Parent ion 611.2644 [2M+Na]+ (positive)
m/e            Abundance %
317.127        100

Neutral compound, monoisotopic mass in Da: 294.1368. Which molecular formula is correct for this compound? C18H18N2O2. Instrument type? Bruker timsTOF Pro 2. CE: 60 eV. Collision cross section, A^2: 249.1.
